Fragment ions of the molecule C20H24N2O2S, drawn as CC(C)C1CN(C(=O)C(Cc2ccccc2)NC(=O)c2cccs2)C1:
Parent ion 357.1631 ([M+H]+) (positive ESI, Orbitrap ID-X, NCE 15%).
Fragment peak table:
(100.1119 999) C6H14N+; (230.0634 127) C13H12NOS+; (258.0582 98) C14H12NO2S+
